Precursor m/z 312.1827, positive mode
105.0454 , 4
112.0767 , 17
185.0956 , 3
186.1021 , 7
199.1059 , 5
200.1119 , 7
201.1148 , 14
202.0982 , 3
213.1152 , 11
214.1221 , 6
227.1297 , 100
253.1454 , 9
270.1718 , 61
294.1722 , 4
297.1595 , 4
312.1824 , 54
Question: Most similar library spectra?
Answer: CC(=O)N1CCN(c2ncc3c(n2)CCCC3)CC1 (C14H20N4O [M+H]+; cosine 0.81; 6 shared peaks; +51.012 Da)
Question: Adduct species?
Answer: [M+H]+
Question: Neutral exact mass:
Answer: 311.1746
Question: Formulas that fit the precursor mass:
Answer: C14H22FN5O2 (-1.1 ppm), C17H21N5O (+2.6 ppm), C16H26ClN3O (-3.3 ppm), C13H27ClFN3O2 (-6.9 ppm); 20 CHNOPSFCl formulas within 10 ppm
Question: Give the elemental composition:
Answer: C17H21N5O
Question: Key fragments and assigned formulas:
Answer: 270.1718 C15H20N5+, 253.1454 C15H17N4+, 227.1297 C13H15N4+, 213.1152 C12H13N4+, 201.1148 C11H13N4+, 186.1021 C11H12N3+, 112.0767 C6H10NO+, 105.0454 C6H5N2+
Question: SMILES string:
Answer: CCc1cc(N2CCN(C(C)=O)CC2)nc(-c2ccncc2)n1
Question: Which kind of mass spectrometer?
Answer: Bruker timsTOF Pro 2
Question: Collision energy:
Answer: 40 eV
Question: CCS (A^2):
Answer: 185.5
